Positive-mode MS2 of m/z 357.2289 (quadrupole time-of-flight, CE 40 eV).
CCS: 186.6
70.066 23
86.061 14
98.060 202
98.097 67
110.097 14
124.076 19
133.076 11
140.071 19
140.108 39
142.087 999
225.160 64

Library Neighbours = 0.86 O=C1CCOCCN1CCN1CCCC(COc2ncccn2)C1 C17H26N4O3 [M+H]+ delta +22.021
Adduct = [M+H]+
Formula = C20H28N4O2
Fragments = 225.160 C12H21N2O2+, 142.087 C7H12NO2+, 140.108 C8H14NO+, 98.097 C6H12N+, 98.060 C5H8NO+
Groups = lactam; alcohol; tertiary amine; benzene ring; piperidine; imidazole
Smiles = Cc1nc2ccccc2n1C1CCN(CC(O)CN2CCCC2=O)CC1
